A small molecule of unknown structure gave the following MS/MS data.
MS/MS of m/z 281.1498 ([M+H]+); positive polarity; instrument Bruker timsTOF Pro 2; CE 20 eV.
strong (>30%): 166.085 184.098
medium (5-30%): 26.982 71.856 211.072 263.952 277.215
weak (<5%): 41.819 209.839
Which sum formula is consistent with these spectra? C14H20N2O4
Proposed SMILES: CCC(CC)c1cc(C(=O)N(CC(=O)O)C2CC2)on1
